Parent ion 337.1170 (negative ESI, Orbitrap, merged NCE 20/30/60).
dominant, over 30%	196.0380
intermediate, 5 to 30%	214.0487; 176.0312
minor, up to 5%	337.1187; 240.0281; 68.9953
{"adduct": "[M-H]-", "formula": "C17H17F3N2O2", "groups": "amide; benzene ring; pyridine; trifluoromethyl", "smiles": "C1OCCCC1CNC(=O)c1cnc2ccccc2c1C(F)(F)F"}
